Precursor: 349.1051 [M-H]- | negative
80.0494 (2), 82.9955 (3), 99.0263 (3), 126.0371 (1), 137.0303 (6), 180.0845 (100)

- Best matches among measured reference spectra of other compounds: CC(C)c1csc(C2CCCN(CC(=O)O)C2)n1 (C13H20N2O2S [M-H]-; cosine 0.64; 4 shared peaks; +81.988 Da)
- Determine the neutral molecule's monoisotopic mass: 350.1123
- So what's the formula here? C17H22N2O2S2
- Parent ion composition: C17H21N2O2S2-
- Annotate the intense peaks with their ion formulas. 180.0845 C10H14NS-; 137.0303 C7H7NS-; 82.9955 C4H3S-
- Identify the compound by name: 3-({3-[4-(propan-2-yl)-1,3-thiazol-2-yl]piperidin-1-yl}methyl)thiophene-2-carboxylic acid
- Structure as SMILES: CC(C)c1csc(C2CCCN(Cc3ccsc3C(=O)O)C2)n1
- Which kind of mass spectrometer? Bruker timsTOF Pro 2
- Collision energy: 40 eV
- Collision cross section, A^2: 203.1
